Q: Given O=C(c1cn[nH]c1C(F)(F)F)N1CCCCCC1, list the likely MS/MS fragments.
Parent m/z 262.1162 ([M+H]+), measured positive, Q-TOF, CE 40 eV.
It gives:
98.097 = 32, 120.020 = 100, 140.026 = 25
145.021 = 36, 160.032 = 12, 163.012 = 33
172.033 = 21, 242.110 = 37
